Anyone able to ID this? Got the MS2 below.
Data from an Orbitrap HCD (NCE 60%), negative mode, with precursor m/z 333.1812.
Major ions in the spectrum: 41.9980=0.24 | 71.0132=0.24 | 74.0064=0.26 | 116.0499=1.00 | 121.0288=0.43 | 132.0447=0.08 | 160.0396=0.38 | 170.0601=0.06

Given [M-H]-, one obtains M = 333.1812 + 1.0073 = 334.1885 Da.
A 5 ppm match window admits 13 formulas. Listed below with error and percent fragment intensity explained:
C12H27N6O3P +0.8 ppm, 34%
C19H27FN2S +1.7 ppm, 47%
C11H23FN8O3 +2.3 ppm, 34%
C18H26N2O4 -2.3 ppm, 90%
C11H26N8O2S -4.4 ppm, 43%
Peak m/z 160.0396 is consistent with C9H6NO2-, a subformula of C18H26N2O4 but not of C19H27FN2S.
With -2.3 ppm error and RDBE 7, C18H26N2O4 fits the fragments better than the alternatives.
Subformula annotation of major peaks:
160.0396 C9H6NO2-, loss of C9H19NO2
132.0447 C8H6NO-, loss of C10H19NO3
116.0499 C8H6N-, loss of C10H19NO4
71.0132 C3H3O2-, loss of C15H22N2O2
41.9980 CNO-, loss of C17H25NO3; cyanate
Thus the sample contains proglumide (C18H26N2O4), drawn as CCCN(CCC)C(=O)C(CCC(=O)O)NC(=O)c1ccccc1.
